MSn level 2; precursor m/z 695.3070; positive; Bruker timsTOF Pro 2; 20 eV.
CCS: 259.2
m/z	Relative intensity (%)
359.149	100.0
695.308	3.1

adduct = [2M+Na]+
formula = C19H20N4O2
fragments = 359.149 C19H20N4NaO2+
rdbe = 12
